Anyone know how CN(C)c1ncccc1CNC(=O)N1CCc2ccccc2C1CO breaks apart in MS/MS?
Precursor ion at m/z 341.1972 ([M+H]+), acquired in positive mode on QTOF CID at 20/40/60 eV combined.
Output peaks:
mz <- c(91.055, 92.050, 117.070, 119.086, 123.092, 129.070, 135.092, 146.097, 164.108, 178.098, 190.087, 341.198)
I <- c(0.03, 0.42, 0.05, 0.05, 0.36, 0.09, 1.00, 0.10, 0.24, 0.70, 0.15, 0.14)
CCS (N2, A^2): 183.6
